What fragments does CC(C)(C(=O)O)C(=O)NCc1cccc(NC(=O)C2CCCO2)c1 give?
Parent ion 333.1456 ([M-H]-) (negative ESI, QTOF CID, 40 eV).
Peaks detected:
- big peaks (over 30%): 191.1193 [C11H15N2O-] / 289.1560 [C16H21N2O3-]
- mid-size peaks (5 to 30%): 217.0981 [C12H13N2O2-] / 219.1143 [C12H15N2O2-] / 271.1452 [C16H19N2O2-]
- small peaks (up to 5%): 121.0771 [C7H9N2-] / 190.0872 [C11H12NO2-] / 203.0956 [C12H13NO2-] / 247.1091 [C13H15N2O3-] / 261.1234 [C14H17N2O3-]
